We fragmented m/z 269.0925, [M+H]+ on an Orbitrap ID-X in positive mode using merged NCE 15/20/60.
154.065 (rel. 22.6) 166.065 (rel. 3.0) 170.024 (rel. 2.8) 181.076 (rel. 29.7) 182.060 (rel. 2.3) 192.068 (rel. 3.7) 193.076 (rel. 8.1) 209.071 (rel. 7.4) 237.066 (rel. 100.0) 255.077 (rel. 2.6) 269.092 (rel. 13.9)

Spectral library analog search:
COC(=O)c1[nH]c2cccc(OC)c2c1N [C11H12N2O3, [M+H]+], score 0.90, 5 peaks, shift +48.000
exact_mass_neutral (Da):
268.0848
Elemental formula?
C15H12N2O3
Propose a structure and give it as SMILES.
COC(=O)c1[nH]c(=O)c2ccccc2c1-c1ccc[nH]1
